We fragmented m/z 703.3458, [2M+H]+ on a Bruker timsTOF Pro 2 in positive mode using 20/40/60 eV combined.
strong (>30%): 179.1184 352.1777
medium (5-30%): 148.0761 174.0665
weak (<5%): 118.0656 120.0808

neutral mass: 351.1695
formula: C19H21N5O2
precursor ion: C38H43N10O4+
smiles: c1ccccc1-n1nnc(O)c1CN(C)Cc1ccc(C(=O)NC)cc1
